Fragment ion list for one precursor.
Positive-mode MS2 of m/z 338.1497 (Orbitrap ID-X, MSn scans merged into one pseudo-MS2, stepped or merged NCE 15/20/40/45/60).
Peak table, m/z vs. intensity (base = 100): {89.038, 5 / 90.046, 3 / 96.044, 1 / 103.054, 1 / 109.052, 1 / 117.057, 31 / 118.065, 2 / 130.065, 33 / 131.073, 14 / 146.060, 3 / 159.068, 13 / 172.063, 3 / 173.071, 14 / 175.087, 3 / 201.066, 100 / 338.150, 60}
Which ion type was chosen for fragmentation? [M+H]+
Neutral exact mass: 337.1426
PRECURSOR_FORMULA: C19H20N3O3+
Identify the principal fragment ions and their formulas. 201.066 C11H9N2O2+; 130.065 C9H8N+; 117.057 C8H7N+
Identify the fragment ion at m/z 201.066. C11H9N2O2+
The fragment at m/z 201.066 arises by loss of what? C8H11NO
Which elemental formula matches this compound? C19H19N3O3
Q: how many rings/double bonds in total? 12
Identify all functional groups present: urea; benzene ring; pyridine; furan
Elucidated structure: c1ccc(-c2cc(CNC(=O)Nc3ccc(OCC)cc3)ccn2)o1
